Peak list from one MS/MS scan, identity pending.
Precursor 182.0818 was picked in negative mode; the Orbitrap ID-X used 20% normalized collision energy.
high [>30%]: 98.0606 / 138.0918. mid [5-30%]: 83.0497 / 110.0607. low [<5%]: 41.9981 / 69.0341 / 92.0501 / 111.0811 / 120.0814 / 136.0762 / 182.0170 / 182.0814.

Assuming [M-H]-, subtracting the adduct gives 182.0818 + 1.0073 = 183.0891 Da for the neutral.
Neutral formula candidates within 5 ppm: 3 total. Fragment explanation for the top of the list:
C7H15F2NS -1.4 ppm, 0%
C4H14ClN5O +2.1 ppm, 0%
C9H13NO3 -2.5 ppm, 100%
m/z 138.0918: C8H12NO- (C9H13NO3); unassigned (C7H15F2NS).
Going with C9H13NO3 here - most fragments fit it, -2.5 ppm off, RDBE 4.
Key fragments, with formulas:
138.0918 C8H12NO-, loss of carbon dioxide (CO2)
110.0607 C6H8NO-, loss of C3H4O2
98.0606 C5H8NO-, loss of C4H4O2
83.0497 C5H7O-, loss of C4H5NO2
69.0341 C4H5O-, loss of C5H7NO2
Annotated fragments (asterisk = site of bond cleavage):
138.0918 *C1(C(=O)NC2CC2)CCC1
98.0606 *NC(=O)C1(*)CCC1
These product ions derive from O=C(O)C1(C(=O)NC2CC2)CCC1, molecular formula C9H13NO3.
